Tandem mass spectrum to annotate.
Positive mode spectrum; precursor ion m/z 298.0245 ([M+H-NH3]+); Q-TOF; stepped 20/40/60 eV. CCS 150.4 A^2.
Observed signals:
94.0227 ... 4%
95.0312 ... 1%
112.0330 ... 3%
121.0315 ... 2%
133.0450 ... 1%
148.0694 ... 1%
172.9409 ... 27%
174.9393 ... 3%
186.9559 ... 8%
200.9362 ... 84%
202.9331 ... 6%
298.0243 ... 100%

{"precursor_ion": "C13H14BrFNO+", "formula": "C13H16BrFN2O", "groups": "amide; primary amine; benzene ring; piperidine; aryl fluoride; aryl bromide", "smiles": "NCC1CCCCN1C(=O)c1ccc(F)cc1Br"}
